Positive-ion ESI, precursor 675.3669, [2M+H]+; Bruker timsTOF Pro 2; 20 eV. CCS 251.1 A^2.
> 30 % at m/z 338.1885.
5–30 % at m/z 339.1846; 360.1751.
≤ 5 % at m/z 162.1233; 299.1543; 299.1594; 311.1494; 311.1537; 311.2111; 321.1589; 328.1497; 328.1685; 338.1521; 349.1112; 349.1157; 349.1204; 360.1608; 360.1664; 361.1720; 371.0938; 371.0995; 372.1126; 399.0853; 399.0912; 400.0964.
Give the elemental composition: C20H23N3O2
SMILES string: NC(=O)c1cccc(CNC(=O)NCC2(c3ccccc3)CCC2)c1
